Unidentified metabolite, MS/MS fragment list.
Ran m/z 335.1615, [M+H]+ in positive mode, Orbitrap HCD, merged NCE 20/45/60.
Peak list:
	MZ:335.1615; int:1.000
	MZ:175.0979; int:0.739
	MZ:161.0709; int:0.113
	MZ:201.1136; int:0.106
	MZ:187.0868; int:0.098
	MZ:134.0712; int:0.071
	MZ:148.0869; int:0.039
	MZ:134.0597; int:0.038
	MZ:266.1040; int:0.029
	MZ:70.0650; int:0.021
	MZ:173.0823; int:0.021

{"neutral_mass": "334.1542", "precursor_ion": "C18H19N6O+", "fragments": "201.1136 C11H13N4+; 175.0979 C9H11N4+; 161.0709 C9H9N2O+", "formula": "C18H18N6O", "rdbe": "13", "groups": "aniline nitrogen, benzene ring, pyridine, piperazine, imidazole", "smiles": "Cn1c(N2CCN(c3nc4ccccc4o3)CC2)nc2cccnc21", "name": "2-(4-{3-methyl-3H-imidazo[4,5-b]pyridin-2-yl}piperazin-1-yl)-1,3-benzoxazole"}
